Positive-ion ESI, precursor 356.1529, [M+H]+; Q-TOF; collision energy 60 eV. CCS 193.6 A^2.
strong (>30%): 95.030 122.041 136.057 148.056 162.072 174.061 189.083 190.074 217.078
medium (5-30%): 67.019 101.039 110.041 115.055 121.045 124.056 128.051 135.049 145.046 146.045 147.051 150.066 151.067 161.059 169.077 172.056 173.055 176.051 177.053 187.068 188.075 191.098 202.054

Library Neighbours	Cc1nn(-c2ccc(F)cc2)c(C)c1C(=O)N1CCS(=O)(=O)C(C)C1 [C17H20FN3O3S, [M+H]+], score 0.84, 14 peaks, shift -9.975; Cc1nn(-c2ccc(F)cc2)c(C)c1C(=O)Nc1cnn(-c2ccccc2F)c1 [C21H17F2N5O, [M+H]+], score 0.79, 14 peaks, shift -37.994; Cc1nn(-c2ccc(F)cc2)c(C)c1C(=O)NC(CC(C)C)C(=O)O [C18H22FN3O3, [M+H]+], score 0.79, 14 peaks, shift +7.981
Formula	C18H18FN5O2
Groups	amide; benzene ring; pyrazole; aryl fluoride
Smiles	Cc1nn(-c2ccc(F)cc2)c(C)c1C(=O)NCc1nc(C2CC2)no1
Name	N-[(3-cyclopropyl-1,2,4-oxadiazol-5-yl)methyl]-1-(4-fluorophenyl)-3,5-dimethyl-1H-pyrazole-4-carboxamide
